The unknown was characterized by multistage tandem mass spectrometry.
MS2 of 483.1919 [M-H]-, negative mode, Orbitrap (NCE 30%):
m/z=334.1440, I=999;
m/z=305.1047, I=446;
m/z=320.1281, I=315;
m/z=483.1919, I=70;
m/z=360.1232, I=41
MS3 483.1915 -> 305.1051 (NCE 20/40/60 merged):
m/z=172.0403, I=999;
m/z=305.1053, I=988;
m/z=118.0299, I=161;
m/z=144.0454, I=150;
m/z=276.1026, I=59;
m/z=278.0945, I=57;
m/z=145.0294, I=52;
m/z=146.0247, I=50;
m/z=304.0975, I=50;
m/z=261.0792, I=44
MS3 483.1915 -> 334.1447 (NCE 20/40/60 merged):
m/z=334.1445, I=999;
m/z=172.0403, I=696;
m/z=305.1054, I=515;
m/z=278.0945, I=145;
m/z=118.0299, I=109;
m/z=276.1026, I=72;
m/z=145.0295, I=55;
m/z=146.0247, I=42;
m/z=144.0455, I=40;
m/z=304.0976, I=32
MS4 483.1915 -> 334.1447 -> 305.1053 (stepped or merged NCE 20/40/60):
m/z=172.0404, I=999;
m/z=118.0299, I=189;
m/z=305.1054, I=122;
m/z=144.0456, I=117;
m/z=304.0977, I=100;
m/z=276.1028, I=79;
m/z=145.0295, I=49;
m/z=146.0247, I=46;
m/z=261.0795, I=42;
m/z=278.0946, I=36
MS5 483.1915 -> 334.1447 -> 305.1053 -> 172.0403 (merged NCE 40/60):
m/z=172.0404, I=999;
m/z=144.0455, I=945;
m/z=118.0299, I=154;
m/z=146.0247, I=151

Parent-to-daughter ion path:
C29H27N2O5- -(C10H12NO2)-> C19H15NO3-
C29H27N2O5- -(C8H7NO2)-> C21H20NO3- -(C2H5)-> C19H15NO3-
Provide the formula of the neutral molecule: C29H28N2O5
Can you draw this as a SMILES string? CCOc1ccc2c(c1)c(=O)c(C(=O)c1ccc(CC)cc1)cn2CC(=O)Nc1ccccc1OC
